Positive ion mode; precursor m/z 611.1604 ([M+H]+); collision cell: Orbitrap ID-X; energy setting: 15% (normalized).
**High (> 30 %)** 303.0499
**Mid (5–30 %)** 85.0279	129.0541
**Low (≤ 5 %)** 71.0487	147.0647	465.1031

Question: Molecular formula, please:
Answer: C27H30O16
Question: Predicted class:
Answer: Flavonoids / Flavonoid glycosides
Question: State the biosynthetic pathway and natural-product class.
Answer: Shikimates and Phenylpropanoids > Flavonoids > Flavonols
Question: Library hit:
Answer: RUTIN
Question: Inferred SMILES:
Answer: CC1OC(OCC2OC(Oc3c(-c4ccc(O)c(O)c4)oc4cc(O)cc(O)c4c3=O)C(O)C(O)C2O)C(O)C(O)C1O
